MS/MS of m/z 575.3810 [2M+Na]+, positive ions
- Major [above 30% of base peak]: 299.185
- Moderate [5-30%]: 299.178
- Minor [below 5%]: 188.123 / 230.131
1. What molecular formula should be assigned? C15H24N4O
2. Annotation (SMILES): CC1CCC(NC(=O)c2cc(C3CCNC3)n[nH]2)CC1
3. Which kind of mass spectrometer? Bruker timsTOF Pro 2
4. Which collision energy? 60 eV
5. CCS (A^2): 268.1
